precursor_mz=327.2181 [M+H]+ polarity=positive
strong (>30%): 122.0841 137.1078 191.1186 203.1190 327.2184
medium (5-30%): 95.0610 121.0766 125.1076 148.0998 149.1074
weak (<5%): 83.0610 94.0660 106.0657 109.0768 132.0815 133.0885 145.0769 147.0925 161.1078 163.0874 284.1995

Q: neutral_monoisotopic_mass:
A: 326.2107
Q: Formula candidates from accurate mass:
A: C19H26N4O (+0.5 ppm), C19H34S2 (+1.9 ppm), C18H31ClN2O (-5.1 ppm), C12H31N4O4P (+7.8 ppm); 22 CHNOPSFCl formulas within 10 ppm
Q: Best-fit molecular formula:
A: C19H26N4O
Q: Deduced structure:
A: CC(=O)N1CCCc2cc(NCc3c[nH]nc3C(C)(C)C)ccc21
Q: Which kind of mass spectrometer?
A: Bruker timsTOF Pro 2
Q: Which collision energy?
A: stepped 20/40/60 eV
Q: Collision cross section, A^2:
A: 192.0
